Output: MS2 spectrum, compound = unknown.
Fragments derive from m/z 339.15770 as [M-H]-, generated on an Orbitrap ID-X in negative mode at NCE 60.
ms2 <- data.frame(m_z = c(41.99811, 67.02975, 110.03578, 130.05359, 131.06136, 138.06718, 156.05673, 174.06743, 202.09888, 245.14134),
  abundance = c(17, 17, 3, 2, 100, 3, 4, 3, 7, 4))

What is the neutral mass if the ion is [M-H]-? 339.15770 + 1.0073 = 340.1650 Da.
Entry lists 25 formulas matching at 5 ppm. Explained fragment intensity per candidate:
C17H20N6O2 +0.6 ppm, 100%
C14H21FN6O3 -2.8 ppm, 100%
C15H25N4O3P -4.3 ppm, 100%
C16H25ClN4O2 -4.8 ppm, 97%
Result: C17H20N6O2 (+0.6 ppm, RDBE 11). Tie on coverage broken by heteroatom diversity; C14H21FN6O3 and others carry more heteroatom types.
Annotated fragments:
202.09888 C11H12N3O-, loss of C6H7N3O
156.05673 C9H6N3-, loss of C8H13N3O2
131.06136 C8H7N2-, loss of C9H12N4O2
67.02975 C3H3N2-, loss of C14H16N4O2
41.99811 CNO-, loss of C16H19N5O; cyanate
Identified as CCN(CCNC(=O)c1ccn[nH]1)C(=O)c1cc(C)cc2cn[nH]c12 (molecular formula C17H20N6O2).
